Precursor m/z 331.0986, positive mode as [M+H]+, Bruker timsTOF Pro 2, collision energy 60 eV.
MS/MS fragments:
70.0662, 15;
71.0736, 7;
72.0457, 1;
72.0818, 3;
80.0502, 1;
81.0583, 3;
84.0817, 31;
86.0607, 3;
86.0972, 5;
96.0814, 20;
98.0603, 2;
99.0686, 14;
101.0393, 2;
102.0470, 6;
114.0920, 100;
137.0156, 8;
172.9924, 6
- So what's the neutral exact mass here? 330.0902
- What's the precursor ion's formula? C15H21Cl2N2O2+
- Dominant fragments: 114.0920 C6H12NO+; 99.0686 C5H9NO+; 96.0814 C6H10N+; 84.0817 C5H10N+; 70.0662 C4H8N+
- Which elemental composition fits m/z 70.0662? C4H8N+
- Neutral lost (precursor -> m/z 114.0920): C9H9Cl2NO
- Which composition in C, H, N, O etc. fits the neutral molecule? C15H20Cl2N2O2
- What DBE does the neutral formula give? 6
- Groups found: amide, tertiary amine, benzene ring, morpholine, aryl chloride
- Proper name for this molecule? N-[2-(2,4-dichlorophenyl)ethyl]-2-(2-methylmorpholin-4-yl)acetamide
- Identify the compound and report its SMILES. N(CCc1ccc(Cl)cc1Cl)C(=O)CN1CCOC(C)C1
